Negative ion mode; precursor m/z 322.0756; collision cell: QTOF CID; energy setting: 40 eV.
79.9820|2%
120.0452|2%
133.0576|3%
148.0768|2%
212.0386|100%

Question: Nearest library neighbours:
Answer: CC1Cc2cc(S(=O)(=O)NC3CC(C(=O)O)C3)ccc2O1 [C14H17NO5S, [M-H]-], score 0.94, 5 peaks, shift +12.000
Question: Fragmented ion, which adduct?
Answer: [M-H]-
Question: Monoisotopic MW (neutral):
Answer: 323.0827
Question: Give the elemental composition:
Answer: C15H17NO5S
Question: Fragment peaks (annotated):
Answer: 212.0386 C9H10NO3S-
Question: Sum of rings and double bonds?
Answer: 8
Question: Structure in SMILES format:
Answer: CC1Cc2cc(S(=O)(=O)NC3C=CC(C(=O)O)C3)ccc2O1
